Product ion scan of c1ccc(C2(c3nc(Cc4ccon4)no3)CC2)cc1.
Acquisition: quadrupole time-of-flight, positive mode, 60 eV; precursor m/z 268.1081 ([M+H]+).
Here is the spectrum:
# low (up to 5%)
89.039 [C7H5+], 128.063
# mid (5 to 30%)
117.071 [C9H9+]
# high (over 30%)
91.055 [C7H7+], 115.055 [C9H7+]
